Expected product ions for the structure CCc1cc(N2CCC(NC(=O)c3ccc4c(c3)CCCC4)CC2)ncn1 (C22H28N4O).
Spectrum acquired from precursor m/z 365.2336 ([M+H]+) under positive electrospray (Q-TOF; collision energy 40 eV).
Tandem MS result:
w, up to 5%: 91.054 | m, 5 to 30%: 131.086; 136.087; 190.135; 365.234 | s, over 30%: 159.081
Ion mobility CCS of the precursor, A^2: 203.6
